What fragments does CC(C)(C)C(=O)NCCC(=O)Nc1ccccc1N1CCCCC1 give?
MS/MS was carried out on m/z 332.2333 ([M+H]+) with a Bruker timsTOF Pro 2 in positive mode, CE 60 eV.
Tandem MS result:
171.0924 (100%);
213.1393 (87%);
173.1079 (86%);
119.0615 (69%);
175.1237 (66%);
177.1395 (53%);
157.0762 (38%);
176.1312 (37%);
121.0764 (35%);
130.0656 (33%);
145.0767 (28%);
147.0926 (27%);
132.0689 (22%);
108.0690 (20%);
94.0660 (20%);
169.0765 (18%);
102.0916 (15%);
107.0603 (12%);
197.1074 (11%);
156.0693 (11%)
Collision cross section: 181.7
